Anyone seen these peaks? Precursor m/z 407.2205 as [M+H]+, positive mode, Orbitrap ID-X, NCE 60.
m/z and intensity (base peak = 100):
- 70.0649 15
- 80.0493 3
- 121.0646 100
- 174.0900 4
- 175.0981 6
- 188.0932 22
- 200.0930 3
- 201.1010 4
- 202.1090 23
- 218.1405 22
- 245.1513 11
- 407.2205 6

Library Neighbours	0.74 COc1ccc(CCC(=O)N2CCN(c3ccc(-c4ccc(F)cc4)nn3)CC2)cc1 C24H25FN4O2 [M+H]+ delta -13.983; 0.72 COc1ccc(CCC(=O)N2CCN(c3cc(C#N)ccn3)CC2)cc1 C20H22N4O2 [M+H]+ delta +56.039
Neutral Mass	406.2117
Formula	C22H26N6O2
Precursor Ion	C22H27N6O2+
Rdbe	13
Name	1-(4-{3-CYCLOPROPYL-[1,2,4]TRIAZOLO[4,3-B]PYRIDAZIN-7-YL}PIPERAZIN-1-YL)-3-(4-METHOXYPHENYL)PROPAN-1-ONE
Smiles	C(CC(=O)N1CCN(c2cnn3c(C4CC4)nnc3c2)CC1)c1ccc(OC)cc1
